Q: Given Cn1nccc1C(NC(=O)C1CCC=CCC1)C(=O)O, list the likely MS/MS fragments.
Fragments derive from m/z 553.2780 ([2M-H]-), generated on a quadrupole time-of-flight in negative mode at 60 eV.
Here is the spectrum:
#MZ	relative abundance [%]	annotation
232.1450	100	C13H18N3O-
178.1192	3
176.0836	4	C9H10N3O-
164.0840	9	C8H10N3O-
150.0926	19	C9H12NO-
81.0442	5	C4H5N2-
